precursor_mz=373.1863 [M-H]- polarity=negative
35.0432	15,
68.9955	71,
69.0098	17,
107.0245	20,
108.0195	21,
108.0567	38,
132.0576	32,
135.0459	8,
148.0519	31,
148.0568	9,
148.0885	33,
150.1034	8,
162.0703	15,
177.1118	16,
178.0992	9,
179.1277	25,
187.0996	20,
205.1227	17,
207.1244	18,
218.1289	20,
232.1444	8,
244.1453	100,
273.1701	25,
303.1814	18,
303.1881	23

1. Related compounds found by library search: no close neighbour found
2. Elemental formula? C17H25F3N4O2
3. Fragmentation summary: 273.1701 C15H21N4O-; 244.1453 C14H18N3O-; 148.0885 C8H10N3-; 148.0519 C7H6N3O-; 108.0567 C5H6N3-; 108.0195 C4H2N3O-; 107.0245 C5H3N2O-; 68.9955 CF3-
4. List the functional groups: amide, alcohol, tertiary amine, piperidine, pyrazole, trifluoromethyl
5. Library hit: N-{3-[1-(3,3,3-trifluoro-2-hydroxypropyl)piperidin-3-yl]-1H-pyrazol-4-yl}cyclopentanecarboxamide
6. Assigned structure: O=C(Nc1c[nH]nc1C1CCCN(CC(O)C(F)(F)F)C1)C1CCCC1
7. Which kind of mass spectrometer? Bruker timsTOF Pro 2
8. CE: 60 eV
9. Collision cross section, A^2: 195.2
